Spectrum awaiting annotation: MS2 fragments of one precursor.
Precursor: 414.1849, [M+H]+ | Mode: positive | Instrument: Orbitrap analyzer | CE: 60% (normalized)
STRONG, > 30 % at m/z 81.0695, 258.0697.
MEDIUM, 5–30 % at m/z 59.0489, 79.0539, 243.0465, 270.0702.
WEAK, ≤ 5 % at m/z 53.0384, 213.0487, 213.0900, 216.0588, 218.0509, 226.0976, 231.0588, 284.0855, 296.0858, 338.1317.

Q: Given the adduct [M+H]+, what is the neutral mass? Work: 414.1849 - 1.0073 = 413.1776 Da.
The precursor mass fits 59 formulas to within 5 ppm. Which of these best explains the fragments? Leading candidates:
C22H27N3O3S +0.8 ppm, 100%
C14H23N9O6 +1.2 ppm, 99%
C17H34Cl2N3O2P +2.6 ppm, 97%
Scoring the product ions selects C22H27N3O3S (mass error +0.8 ppm, RDBE 11).
With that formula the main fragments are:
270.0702 C14H12N3OS+, loss of C8H16O2
258.0697 C13H12N3OS+, loss of C9H16O2
81.0695 C6H9+, loss of C16H19N3O3S
79.0539 C6H7+, loss of C16H21N3O3S
59.0489 C3H7O+, loss of C19H21N3O2S
Explained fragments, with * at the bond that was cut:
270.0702 *C(*)Nc1cc(=O)n(C)c2ccc(-c3cncs3)cc12
258.0697 *Nc1cc(=O)n(C)c2ccc(-c3cncs3)cc12
81.0695 *C1CCC(*)CC1
79.0539 *C1CCC(*)CC1
So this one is CD38 inhibitor 1, C22H27N3O3S, with SMILES COCCOC1CCC(Nc2cc(=O)n(C)c3ccc(-c4cncs4)cc23)CC1.
